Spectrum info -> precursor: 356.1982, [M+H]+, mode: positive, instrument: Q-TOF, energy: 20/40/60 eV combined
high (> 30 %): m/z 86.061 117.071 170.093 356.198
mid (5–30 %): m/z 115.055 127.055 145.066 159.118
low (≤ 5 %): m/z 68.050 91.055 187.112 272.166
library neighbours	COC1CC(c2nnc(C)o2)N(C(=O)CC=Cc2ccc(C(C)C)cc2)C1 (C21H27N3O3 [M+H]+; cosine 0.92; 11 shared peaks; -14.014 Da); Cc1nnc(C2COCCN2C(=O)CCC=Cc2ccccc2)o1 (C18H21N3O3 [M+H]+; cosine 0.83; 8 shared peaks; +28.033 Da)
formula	C20H25N3O3
fragments	170.093 C7H12N3O2+, 159.118 C12H15+, 145.066 C10H9O+, 127.055 C10H7+, 117.071 C9H9+, 115.055 C9H7+, 91.055 C7H7+, 86.061 C4H8NO+
smiles	Cc1noc(C2CC(O)CN2C(=O)CC=Cc2ccc(C(C)C)cc2)n1
